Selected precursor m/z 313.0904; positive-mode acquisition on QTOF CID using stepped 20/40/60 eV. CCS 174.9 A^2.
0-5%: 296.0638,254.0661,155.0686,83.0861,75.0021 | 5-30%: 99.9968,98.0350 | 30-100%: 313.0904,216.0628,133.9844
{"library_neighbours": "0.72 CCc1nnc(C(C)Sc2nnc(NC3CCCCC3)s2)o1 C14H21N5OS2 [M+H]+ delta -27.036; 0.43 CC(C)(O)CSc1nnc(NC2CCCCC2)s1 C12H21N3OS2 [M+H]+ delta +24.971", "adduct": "[M+H]+", "formula": "C11H16N6OS2", "groups": "thioether", "smiles": "Nc1nnc(CSc2nnc(NC3CCCCC3)s2)o1"}
